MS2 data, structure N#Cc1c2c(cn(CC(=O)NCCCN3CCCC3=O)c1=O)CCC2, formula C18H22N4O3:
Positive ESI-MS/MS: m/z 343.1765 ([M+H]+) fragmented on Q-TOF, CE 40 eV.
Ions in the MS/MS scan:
Tall (> 30 %)	173.0715 [C10H9N2O+] 201.0664 [C11H9N2O2+]
Medium (5–30 %)	126.0920 [C7H12NO+] 143.0612 [C9H7N2+] 145.0767 [C9H9N2+]
Short (≤ 5 %)	98.0609 [C5H8NO+]
